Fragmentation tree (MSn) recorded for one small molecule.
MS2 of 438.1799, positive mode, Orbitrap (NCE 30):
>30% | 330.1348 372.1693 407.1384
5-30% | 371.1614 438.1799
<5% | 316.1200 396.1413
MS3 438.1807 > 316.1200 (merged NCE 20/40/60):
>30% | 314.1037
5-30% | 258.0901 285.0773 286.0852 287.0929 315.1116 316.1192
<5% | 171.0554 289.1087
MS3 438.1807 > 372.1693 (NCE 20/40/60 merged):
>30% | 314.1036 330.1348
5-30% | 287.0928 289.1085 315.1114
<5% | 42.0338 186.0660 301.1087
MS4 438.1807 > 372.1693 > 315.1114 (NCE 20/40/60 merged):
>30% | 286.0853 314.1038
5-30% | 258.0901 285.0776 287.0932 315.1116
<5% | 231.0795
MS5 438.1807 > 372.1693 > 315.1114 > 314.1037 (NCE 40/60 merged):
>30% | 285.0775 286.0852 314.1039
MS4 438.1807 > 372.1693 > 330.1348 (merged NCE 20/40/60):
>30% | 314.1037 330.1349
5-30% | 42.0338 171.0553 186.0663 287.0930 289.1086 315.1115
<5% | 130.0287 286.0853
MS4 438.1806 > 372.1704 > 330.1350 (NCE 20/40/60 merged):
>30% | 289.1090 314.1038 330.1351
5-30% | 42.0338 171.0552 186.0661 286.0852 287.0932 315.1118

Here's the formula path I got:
C22H25ClN7O+ -(C4H11ClN2)-> C18H14N5O+
Q: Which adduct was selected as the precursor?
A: [M+H]+
Q: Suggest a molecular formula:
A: C22H24ClN7O
Q: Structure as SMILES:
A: CNC(=O)c1ccccc1Nc1nc(Nc2ccc(N3CCNCC3)cc2)ncc1Cl
